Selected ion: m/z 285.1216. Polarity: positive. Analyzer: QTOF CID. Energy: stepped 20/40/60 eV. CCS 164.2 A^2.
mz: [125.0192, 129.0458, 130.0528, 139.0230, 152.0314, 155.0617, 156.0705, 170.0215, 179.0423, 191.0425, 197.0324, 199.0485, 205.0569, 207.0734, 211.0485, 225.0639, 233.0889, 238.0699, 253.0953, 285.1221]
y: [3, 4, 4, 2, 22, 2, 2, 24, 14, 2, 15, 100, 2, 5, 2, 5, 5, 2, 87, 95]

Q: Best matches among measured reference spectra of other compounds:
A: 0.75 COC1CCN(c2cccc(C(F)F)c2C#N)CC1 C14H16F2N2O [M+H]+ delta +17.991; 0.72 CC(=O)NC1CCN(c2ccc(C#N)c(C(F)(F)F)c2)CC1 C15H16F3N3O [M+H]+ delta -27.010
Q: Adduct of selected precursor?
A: [M+H]+
Q: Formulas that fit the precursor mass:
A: C14H15F3N2O (+2.4 ppm), C12H20N4S2 (+4.9 ppm), C7H18FN6O3P (-6.6 ppm); 32 CHNOPSFCl formulas within 10 ppm
Q: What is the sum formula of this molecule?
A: C14H15F3N2O
Q: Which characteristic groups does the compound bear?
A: methoxy, aniline nitrogen, nitrile, benzene ring, piperidine, trifluoromethyl
Q: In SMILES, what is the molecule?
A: COC1CCN(c2ccc(C#N)c(C(F)(F)F)c2)CC1
